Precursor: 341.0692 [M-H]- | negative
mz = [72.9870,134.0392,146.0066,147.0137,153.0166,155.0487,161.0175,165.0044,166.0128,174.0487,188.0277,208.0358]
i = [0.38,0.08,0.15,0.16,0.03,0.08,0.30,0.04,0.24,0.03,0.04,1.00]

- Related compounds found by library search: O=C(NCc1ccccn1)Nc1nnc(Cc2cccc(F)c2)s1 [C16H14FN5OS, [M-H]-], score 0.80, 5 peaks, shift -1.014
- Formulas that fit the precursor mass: C14H13F3N4OS (+0.8 ppm), C11H12ClFN8O2 (+2.6 ppm), C12H19FO8S (-5.8 ppm), C10H15F5O7 (+7.8 ppm), C9H20ClN6O2PS (-8.7 ppm); 102 CHNOPSFCl formulas within 10 ppm
- what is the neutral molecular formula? C14H13F3N4OS
- Give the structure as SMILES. O=C(Nc1nnc(Cc2ccccc2F)s1)NC1(C(F)F)CC1
- Name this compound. 3-[1-(difluoromethyl)cyclopropyl]-1-{5-[(2-fluorophenyl)methyl]-1,3,4-thiadiazol-2-yl}urea
- Instrument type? Bruker timsTOF Pro 2
- Collision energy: 40 eV
- CCS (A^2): 180.6
